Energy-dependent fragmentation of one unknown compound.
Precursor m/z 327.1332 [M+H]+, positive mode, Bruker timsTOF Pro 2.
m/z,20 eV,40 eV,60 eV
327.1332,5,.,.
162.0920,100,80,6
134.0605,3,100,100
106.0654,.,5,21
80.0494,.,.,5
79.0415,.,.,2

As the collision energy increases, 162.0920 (C10H12NO+) gives way to 134.0605 (C8H8NO+) as the dominant ion.
Fragmentation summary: 162.0920 C10H12NO+; 134.0605 C8H8NO+; 106.0654 C7H8N+
Assigned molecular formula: C18H18N2O4
Structure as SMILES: O=C(O)c1cccc(C(=O)NC2CCCOC2c2ccncc2)c1
Title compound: 3-{[(2R,3S)-2-(pyridin-4-yl)oxan-3-yl]carbamoyl}benzoic acid
